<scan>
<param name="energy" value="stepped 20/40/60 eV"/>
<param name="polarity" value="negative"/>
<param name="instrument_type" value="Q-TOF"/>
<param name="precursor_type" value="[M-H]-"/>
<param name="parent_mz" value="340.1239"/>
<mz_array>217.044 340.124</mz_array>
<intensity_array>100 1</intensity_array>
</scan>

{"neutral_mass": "341.1310", "candidate_formulas": "C17H19N5OS (+0.4 ppm), C13H27NO5S2 (-5.5 ppm), C19H17F2N3O (-8.2 ppm); 52 CHNOPSFCl formulas within 10 ppm", "formula": "C17H19N5OS", "smiles": "Cc1c(-c2ccccc2)[nH]c(SCc2n[nH]c(C(C)C)n2)nc1=O"}
